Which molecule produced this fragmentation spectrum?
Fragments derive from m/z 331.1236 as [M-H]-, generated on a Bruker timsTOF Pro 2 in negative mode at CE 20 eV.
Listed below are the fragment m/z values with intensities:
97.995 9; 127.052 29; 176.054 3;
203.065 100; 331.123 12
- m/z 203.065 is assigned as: C11H11N2S-
- Formula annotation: C16H20N4O2S
- What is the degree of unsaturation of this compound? 9
- Connectivity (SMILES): Cc1cccc(Cc2cnc(NC(=O)CN(C)CC(N)=O)s2)c1
